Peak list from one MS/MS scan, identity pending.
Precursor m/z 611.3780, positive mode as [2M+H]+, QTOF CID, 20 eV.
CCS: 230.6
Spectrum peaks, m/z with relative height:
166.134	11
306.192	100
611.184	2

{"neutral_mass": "305.1852", "precursor_ion": "C30H47N10O4+", "formula": "C15H23N5O2", "groups": "amide; urea; piperidine; pyrazole", "smiles": "Cc1cc(C2CCCN(C(=O)CN3CCCNC3=O)C2)[nH]n1"}
